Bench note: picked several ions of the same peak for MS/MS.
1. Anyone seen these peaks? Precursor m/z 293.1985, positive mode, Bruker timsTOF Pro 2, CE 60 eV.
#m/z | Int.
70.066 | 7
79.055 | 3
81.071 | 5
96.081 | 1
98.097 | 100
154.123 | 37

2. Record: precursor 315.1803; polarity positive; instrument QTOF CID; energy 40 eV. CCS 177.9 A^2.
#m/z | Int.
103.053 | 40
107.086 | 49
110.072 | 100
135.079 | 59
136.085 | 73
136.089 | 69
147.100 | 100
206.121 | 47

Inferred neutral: 292.1912 from 293.1985 as [M+H]+; 292.1911 from 315.1803 as [M+Na]+
Formula: C15H24N4O2
Fragments: from the [M+Na]+ precursor, 136.089 C7H10N3+; 135.079 C9H11O+; 110.072 C5H8N3+
Smiles: CCC(=O)Nc1cnn(CC2CCCCN2C(=O)CC)c1
Name: N-{1-[(1-propanoylpiperidin-2-yl)methyl]-1H-pyrazol-4-yl}propanamide
